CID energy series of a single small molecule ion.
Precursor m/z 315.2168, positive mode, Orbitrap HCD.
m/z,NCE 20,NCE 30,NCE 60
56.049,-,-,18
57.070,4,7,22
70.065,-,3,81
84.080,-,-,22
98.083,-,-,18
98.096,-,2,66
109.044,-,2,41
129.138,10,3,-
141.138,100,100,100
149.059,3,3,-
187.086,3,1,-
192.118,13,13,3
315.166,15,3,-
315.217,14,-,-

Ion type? [M+H]+. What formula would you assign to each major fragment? 141.138 C8H17N2+, 98.096 C6H12N+, 98.083 C5H10N2+, 84.080 C5H10N+, 70.065 C4H8N+, 57.070 C4H9+, 56.049 C3H6N+. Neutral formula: C18H26N4O. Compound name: 1-{2-[3-(4-methylphenyl)-1,2,4-oxadiazol-5-yl]ethyl}-4-(propan-2-yl)piperazine. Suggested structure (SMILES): Cc1ccc(-c2noc(CCN3CCN(C(C)C)CC3)n2)cc1.
